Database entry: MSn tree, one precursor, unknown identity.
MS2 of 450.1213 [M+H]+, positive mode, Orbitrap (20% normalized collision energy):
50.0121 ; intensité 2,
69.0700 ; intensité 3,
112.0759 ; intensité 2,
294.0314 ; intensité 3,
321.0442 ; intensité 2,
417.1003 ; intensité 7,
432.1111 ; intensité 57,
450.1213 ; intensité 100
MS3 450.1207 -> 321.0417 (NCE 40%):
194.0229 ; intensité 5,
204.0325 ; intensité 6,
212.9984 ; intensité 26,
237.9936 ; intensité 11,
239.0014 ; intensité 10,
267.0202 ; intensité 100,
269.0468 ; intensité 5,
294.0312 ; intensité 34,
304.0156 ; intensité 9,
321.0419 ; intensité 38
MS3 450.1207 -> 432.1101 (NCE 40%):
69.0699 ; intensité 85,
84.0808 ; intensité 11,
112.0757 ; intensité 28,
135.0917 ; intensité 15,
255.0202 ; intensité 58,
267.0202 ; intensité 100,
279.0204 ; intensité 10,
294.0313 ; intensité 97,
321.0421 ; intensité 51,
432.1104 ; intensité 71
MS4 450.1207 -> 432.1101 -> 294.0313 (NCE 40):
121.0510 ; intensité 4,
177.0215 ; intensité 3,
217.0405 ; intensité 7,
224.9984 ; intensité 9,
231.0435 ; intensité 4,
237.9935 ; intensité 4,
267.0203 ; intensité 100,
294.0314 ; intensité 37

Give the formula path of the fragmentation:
C19H22Cl2N7O2+ -(C6H11NO2)-> C13H11Cl2N6+
C19H22Cl2N7O2+ -(H2O)-> C19H20Cl2N7O+
1. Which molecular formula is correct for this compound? C19H21Cl2N7O2
2. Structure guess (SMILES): C(CCCCC(=O)NO)n1cc(Nc2ncc(Cl)c(Nc3ccc(Cl)cc3)n2)cn1
3. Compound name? JAK/HDAC-IN-1
